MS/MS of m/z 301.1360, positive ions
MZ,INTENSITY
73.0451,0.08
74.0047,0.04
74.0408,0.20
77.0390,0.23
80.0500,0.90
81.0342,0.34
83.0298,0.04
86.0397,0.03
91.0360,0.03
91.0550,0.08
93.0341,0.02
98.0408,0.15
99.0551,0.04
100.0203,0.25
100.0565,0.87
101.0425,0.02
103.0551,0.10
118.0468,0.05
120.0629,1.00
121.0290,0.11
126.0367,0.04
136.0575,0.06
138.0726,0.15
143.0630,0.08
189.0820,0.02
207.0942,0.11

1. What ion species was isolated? [M+H]+
2. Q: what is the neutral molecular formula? C14H18F2N2O3
3. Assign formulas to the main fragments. 207.0942 C8H13F2N2O2+; 138.0726 C5H10F2NO+; 120.0629 C5H8F2N+; 103.0551 C5H8FO+; 100.0565 C5H7FN+; 91.0550 C4H8FO+; 77.0390 C6H5+; 74.0408 C3H5FN+
4. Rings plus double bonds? 6
5. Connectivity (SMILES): O=C(NCCOc1ccccc1)N1CC(F)(F)CC1CO
6. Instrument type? Bruker timsTOF Pro 2
7. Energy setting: 60 eV
8. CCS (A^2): 168.2
